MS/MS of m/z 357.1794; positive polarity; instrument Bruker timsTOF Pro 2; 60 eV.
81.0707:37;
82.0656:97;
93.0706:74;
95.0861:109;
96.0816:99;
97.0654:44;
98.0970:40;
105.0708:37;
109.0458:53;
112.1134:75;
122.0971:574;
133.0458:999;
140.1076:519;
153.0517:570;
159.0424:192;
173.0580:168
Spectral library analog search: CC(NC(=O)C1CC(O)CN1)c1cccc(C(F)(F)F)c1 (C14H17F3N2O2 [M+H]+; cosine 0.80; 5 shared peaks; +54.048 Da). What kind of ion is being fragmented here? [M+H]+. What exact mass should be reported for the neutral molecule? 356.1712. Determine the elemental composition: C18H23F3N2O2. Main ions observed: 173.0580 C9H8F3+; 159.0424 C8H6F3+; 140.1076 C8H14NO+; 96.0816 C6H10N+; 95.0861 C7H11+. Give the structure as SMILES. C1CN(C(=O)CCc2ccc(C(F)(F)F)cc2)CCC1CCC(N)=O. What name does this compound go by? 3-(1-{3-[4-(trifluoromethyl)phenyl]propanoyl}piperidin-4-yl)propanamide.
